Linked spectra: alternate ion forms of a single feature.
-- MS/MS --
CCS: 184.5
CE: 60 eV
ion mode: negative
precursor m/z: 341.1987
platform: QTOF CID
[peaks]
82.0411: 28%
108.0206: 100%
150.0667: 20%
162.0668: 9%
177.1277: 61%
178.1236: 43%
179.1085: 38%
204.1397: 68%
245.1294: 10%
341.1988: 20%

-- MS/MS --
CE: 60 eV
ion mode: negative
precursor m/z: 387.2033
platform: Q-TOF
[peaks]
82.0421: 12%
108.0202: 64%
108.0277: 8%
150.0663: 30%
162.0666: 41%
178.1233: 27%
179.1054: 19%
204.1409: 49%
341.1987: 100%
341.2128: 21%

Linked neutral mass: 342.2060 from 341.1987 as [M-H]-, 342.2051 from 387.2033 as [M+HCOO]-
Q: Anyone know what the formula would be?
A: C19H26N4O2
Q: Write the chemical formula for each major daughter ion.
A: from the [M+HCOO]- precursor, 341.1987 C19H25N4O2-; 204.1409 C13H18NO-; 162.0666 C8H8N3O-; 150.0663 C7H8N3O-; 108.0202 C4H2N3O-
Q: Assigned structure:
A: O=C(Nc1cn[nH]c1)C1CCCN1C(=O)C12CC3CC(CC(C3)C1)C2
